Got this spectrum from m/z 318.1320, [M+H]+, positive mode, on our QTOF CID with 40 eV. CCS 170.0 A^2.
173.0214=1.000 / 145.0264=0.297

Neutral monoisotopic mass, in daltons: 317.1239. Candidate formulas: C15H18F3NO3 (+2.7 ppm), C15H21F2NO2S (-4.4 ppm), C9H21ClFN5O4 (-5.9 ppm); 46 CHNOPSFCl formulas within 10 ppm. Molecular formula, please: C15H18F3NO3. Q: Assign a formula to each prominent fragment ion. 173.0214 C8H4F3O+; 145.0264 C7H4F3+. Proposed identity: ethyl 2-[N-(propan-2-yl)-1-[4-(trifluoromethyl)phenyl]formamido]acetate. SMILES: CCOC(=O)CN(C(=O)c1ccc(C(F)(F)F)cc1)C(C)C.
